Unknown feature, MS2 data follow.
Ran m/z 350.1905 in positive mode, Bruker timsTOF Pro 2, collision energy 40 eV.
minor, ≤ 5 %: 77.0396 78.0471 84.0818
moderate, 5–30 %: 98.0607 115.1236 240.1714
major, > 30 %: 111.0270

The [M+H]+ assignment implies a neutral mass of 350.1905 - 1.0073 = 349.1832 Da.
Elemental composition C18H27N3O2S (+2.4 ppm, RDBE 7), picked from 38 formulas within 10 ppm.
Formulas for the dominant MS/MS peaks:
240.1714 C12H22N3O2+, loss of C6H6S
115.1236 C6H15N2+, loss of C12H13NO2S
111.0270 C6H7S+, loss of C12H21N3O2
98.0607 C5H8NO+, loss of C13H20N2OS
What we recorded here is N-methyl-N-({1-[(5-methylthiophen-2-yl)methyl]pyrrolidin-3-yl}methyl)-6-oxopiperidine-2-carboxamide, with formula C18H27N3O2S and SMILES Cc1ccc(CN2CCC(CN(C)C(=O)C3CCCC(=O)N3)C2)s1.
